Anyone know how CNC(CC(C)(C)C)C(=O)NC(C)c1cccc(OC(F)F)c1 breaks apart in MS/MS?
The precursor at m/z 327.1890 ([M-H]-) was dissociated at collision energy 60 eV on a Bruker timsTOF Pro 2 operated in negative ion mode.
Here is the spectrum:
peak_mz	136.0773	119.0498	120.0583	120.0467	107.0503	158.0737
RA	1.00	0.38	0.11	0.11	0.03	0.02
ann	C8H10NO-	C8H7O-	C8H8O-	-	C7H7O-	-
Collision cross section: 179.0
